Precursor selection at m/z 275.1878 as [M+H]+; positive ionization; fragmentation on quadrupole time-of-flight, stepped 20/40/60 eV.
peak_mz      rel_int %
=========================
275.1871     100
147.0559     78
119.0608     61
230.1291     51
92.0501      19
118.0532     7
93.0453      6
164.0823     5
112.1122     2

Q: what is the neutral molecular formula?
C15H22N4O
Structure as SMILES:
CN(C)C1(CNC(=O)c2cnc(C3CC3)nc2)CCC1
Exam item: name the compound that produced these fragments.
2-cyclopropyl-N-{[1-(dimethylamino)cyclobutyl]methyl}pyrimidine-5-carboxamide
